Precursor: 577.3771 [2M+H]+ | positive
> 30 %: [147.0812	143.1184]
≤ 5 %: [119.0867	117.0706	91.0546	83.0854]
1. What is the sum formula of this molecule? C17H24N2O2
2. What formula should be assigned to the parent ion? C34H49N4O4+
3. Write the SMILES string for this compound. COc1cccc2c1CCC2NC(=O)NC1CCCCC1
4. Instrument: Bruker timsTOF Pro 2
5. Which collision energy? 60 eV
6. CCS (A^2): 254.0
